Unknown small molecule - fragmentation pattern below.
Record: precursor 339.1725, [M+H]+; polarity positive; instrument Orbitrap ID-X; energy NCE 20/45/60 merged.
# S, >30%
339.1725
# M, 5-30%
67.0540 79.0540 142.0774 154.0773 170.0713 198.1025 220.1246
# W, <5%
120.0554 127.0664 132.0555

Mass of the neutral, [M+H]+ basis: 339.1725 - 1.0073 = 338.1652 Da
Q: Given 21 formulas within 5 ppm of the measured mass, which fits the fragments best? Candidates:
C18H19FN6 -0.9 ppm, 100%
C10H23FN8O2S +1.0 ppm, 79%
C15H20F2N6O -4.3 ppm, 100%
C13H22N8OS +4.4 ppm, 80%
Candidate C18H19FN6 preferred (-0.9 ppm, RDBE 12); candidates such as C15H20F2N6O achieve the same coverage only with more heteroatom kinds.
Annotated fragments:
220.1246 C12H15FN3+, loss of C6H5N3
198.1025 C12H12N3+, loss of C6H8FN3
170.0713 C10H8N3+, loss of C8H12FN3
154.0773 C7H9FN3+, loss of C11H11N3
142.0774 C6H9FN3+, loss of C12H11N3
79.0540 C6H7+, loss of C12H13FN6
67.0540 C5H7+, loss of C13H13FN6
Proposed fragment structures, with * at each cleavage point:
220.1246 *CC1CCN(c2ncnc(CC)c2F)C1C*
198.1025 *CCC1CN(c2ccc(C#N)cn2)CC1*
170.0713 *C1CN(c2ccc(C#N)cn2)CC1*
154.0773 *CN(*)c1ncnc(CC)c1F
Taken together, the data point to CCc1ncnc(N2CCC3CN(c4ccc(C#N)cn4)CC32)c1F (C18H19FN6).
